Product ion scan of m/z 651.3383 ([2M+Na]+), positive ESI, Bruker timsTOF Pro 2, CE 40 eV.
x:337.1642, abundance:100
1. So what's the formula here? C17H22N4O2
2. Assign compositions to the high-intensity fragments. 337.1642 C17H22N4NaO2+
3. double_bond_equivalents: 9
